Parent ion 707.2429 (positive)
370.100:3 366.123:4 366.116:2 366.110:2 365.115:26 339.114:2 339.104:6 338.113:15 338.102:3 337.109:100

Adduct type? [2M+Na]+
If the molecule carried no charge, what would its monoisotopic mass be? 342.1263
What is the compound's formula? C16H18N6OS
Name: 2-[4-(1H-1,2,3,4-tetrazol-1-yl)phenyl]-N-[2-(1,3-thiazol-2-yl)butan-2-yl]acetamide
Write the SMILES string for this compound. c1cc(-n2cnnn2)ccc1CC(=O)NC(C)(CC)c1nccs1
Which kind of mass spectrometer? Bruker timsTOF Pro 2
Which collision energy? 40 eV
Collision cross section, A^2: 254.5
